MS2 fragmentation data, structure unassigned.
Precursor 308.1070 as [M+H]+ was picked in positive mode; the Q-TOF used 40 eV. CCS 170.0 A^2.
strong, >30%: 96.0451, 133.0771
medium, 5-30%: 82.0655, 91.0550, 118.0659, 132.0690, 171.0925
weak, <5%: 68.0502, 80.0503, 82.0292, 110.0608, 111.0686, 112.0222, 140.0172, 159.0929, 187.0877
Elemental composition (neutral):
C14H17N3O3S
Structure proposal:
Cc1cccc(-c2noc(CC3CNCCS3(=O)=O)n2)c1
Chemical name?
2-{[3-(3-methylphenyl)-1,2,4-oxadiazol-5-yl]methyl}-1lambda6-thiomorpholine-1,1-dione
